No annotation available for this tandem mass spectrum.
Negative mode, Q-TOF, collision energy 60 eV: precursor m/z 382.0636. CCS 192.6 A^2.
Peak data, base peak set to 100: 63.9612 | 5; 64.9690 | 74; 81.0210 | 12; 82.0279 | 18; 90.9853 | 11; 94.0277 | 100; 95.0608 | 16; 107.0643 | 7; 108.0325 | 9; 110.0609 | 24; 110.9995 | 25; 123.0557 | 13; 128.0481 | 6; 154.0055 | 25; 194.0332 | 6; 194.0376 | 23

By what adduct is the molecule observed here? [M-H]-. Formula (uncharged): C16H18ClN3O4S. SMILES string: c1(CC)cc(CNS(=O)(=O)C2CN(C(=O)c3cccc(Cl)c3)C2)on1.
